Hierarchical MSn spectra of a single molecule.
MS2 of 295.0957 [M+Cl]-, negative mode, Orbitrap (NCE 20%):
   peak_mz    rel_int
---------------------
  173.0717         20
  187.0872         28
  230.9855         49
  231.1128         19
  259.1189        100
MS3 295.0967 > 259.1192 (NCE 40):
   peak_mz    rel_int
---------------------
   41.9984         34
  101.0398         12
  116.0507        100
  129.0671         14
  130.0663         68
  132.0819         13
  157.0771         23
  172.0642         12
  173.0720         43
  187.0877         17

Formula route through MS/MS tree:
C13H16ClN4O2- -(ClH)-> C13H15N4O2-
Q: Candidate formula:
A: C13H16N4O2
Q: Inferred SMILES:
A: CC(O)CNC(=O)Cn1cc(-c2ccccc2)nn1
